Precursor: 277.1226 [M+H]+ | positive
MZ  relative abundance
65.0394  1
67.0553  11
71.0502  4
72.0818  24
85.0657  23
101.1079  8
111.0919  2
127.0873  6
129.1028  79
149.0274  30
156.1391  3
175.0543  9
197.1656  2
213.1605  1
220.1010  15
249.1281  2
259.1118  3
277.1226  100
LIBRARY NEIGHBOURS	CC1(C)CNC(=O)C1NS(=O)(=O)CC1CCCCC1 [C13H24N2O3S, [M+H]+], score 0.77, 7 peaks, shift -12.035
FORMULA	C11H20N2O4S
NAME	N-(4,4-dimethyl-2-oxopyrrolidin-3-yl)-1-(oxolan-2-yl)methanesulfonamide
SMILES	CC1(C)CNC(=O)C1NS(=O)(=O)CC1CCCO1
INSTRUMENT	Bruker timsTOF Pro 2
COLLISION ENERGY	20/40/60 eV combined
